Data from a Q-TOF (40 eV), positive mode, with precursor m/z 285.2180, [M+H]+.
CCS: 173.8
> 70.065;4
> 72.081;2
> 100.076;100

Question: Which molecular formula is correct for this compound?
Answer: C15H28N2O3
Question: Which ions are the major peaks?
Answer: 100.076 C5H10NO+, 70.065 C4H8N+
Question: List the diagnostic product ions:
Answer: 100.076 = methylene-morpholinium
Question: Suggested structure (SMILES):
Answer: CC(C)(C)C1OCCC1CNC(=O)CN1CCOCC1
